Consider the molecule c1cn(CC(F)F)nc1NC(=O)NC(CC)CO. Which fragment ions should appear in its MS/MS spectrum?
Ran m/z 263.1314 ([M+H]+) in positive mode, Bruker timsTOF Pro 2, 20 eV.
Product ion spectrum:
72.0811: 4 "C4H10N+"; 90.0914: 100 "C4H12NO+"; 148.0683: 97 "C5H8F2N3+"; 174.0479: 66 "C6H6F2N3O+"; 191.0744: 8 "C6H9F2N4O+"; 192.0579: 3; 245.1216: 12 "C10H15F2N4O+"; 263.1323: 46 "C10H17F2N4O2+"
